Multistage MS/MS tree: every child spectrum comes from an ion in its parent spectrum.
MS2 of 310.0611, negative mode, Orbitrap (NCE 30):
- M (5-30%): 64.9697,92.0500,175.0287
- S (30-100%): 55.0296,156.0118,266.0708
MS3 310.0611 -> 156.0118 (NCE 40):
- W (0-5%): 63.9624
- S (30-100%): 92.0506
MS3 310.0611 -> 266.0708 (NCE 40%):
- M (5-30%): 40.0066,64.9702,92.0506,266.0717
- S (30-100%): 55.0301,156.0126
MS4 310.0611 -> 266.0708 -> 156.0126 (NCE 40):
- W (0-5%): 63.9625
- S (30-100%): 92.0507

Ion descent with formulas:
C11H12N5O4S- -(C5H6N4O2)-> C6H6NO2S-
C11H12N5O4S- -(CO2)-> C10H12N5O2S- -(C4H6N4)-> C6H6NO2S-
- Anyone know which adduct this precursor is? [M-H]-
- Molecular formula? C11H13N5O4S
- Resolved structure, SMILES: Cc1ncc(S(=O)(=O)NCc2nncn2C)cc1C(=O)O
